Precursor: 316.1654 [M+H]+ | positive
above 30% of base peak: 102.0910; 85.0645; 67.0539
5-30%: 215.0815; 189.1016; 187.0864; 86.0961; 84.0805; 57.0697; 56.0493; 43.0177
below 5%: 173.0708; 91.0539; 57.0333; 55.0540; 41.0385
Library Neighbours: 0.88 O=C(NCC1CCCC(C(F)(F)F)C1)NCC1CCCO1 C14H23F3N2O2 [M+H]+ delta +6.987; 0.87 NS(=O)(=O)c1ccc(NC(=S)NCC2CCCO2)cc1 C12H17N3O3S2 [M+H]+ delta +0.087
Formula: C17H21N3O3
Diagnostic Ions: 57.0697 = butyl cation
Smiles: O=C(NCC1CCCO1)Nc1cc2c3c(c1)CCN3C(=O)CC2
Instrument: Orbitrap ID-X
Collision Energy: 60% (normalized)
